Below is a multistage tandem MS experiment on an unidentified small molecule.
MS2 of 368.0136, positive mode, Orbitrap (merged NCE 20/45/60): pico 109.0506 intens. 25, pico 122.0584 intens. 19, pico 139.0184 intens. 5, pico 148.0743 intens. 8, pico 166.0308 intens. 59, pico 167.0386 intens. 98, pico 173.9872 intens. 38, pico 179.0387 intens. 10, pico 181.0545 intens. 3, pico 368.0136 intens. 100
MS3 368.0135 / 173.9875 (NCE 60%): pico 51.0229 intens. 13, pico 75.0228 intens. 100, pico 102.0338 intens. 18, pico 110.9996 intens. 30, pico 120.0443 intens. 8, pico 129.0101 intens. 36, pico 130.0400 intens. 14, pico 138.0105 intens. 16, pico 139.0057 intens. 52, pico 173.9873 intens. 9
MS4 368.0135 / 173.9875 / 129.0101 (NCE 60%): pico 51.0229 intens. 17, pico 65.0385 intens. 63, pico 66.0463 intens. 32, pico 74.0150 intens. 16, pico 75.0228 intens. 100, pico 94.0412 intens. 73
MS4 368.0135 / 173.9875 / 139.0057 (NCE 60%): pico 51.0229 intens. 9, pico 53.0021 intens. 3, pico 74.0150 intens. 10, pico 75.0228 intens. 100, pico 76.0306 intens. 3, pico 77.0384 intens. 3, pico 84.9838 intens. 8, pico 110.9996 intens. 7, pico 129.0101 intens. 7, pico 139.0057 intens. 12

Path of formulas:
C14H12Cl2N5OS+, minus C7H6N4OS gives C7H6Cl2N+
1. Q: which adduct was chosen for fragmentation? [M+H]+
2. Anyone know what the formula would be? C14H11Cl2N5OS
3. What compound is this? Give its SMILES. Cc1cc(SCC(=O)Nc2c(Cl)cccc2Cl)n2cnnc2n1
